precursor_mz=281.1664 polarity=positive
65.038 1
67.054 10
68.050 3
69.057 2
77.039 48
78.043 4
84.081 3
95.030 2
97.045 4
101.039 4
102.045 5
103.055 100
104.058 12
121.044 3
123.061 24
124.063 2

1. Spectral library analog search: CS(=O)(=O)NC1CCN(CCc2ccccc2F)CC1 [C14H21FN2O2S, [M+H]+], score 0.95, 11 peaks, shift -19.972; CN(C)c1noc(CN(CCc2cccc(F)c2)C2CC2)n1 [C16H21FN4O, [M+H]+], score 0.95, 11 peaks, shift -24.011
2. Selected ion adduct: [M+H]+
3. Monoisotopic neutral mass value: 280.1587
4. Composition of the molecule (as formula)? C15H21FN2O2
5. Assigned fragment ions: 123.061 C8H8F+, 103.055 C8H7+, 77.039 C6H5+
6. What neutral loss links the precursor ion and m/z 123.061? C7H14N2O2
7. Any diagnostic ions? 77.039 = phenyl
8. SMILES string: C(=O)(NCC1CC(OC)C1)NC(C)c1ccc(F)cc1
9. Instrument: Bruker timsTOF Pro 2
10. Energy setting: 60 eV
11. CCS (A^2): 162.7
